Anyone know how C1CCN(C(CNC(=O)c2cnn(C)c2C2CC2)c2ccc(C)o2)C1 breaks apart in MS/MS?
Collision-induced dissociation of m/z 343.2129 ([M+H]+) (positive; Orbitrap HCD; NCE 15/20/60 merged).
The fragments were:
80.0491 7
93.0442 2
93.0569 2
94.0647 11
121.0756 100
149.0705 52
157.1329 3
272.1395 78
343.2130 6
